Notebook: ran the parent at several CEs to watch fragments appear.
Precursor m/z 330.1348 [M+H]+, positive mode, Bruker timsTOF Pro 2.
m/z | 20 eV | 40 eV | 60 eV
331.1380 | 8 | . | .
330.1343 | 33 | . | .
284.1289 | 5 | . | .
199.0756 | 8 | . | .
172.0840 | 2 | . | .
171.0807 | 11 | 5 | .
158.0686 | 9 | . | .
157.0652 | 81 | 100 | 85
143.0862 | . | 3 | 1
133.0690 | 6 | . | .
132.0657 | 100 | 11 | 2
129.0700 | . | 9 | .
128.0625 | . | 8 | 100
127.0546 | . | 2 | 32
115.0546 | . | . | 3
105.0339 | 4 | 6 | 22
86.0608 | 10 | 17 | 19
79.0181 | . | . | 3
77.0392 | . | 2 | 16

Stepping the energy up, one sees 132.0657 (C5H10NO3+) lose its lead to 128.0625 (C10H8+).
1. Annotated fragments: 171.0807 C12H11O+, 157.0652 C11H9O+, 132.0657 C5H10NO3+, 128.0625 C10H8+, 127.0546 C10H7+, 105.0339 C7H5O+, 86.0608 C4H8NO+, 77.0392 C6H5+
2. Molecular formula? C18H19NO5
3. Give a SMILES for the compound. O=C(O)C1CN(C(=O)CCc2ccc(-c3ccccc3)o2)CCO1
4. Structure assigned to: 4-[3-(5-phenylfuran-2-yl)propanoyl]morpholine-2-carboxylic acid
